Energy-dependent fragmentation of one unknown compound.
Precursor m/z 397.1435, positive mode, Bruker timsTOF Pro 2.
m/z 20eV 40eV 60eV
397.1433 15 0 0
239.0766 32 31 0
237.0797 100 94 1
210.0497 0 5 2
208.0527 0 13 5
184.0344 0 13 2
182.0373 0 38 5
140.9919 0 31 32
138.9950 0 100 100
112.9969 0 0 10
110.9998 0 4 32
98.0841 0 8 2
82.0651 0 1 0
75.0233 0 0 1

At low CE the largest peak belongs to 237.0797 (C12H14ClN2O+); by high CE, 138.9950 (C7H4ClO+) is largest.
Q: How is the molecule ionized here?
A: [M+H]+
Q: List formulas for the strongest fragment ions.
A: 237.0797 C12H14ClN2O+; 208.0527 C11H11ClNO+; 182.0373 C9H9ClNO+; 138.9950 C7H4ClO+; 110.9998 C6H4Cl+
Q: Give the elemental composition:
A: C21H21ClN4O2
Q: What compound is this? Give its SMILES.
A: Cc1ccccc1-c1nnc(CN2CCN(C(=O)c3cccc(Cl)c3)CC2)o1
Q: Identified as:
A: 1-(3-chlorobenzoyl)-4-{[5-(2-methylphenyl)-1,3,4-oxadiazol-2-yl]methyl}piperazine
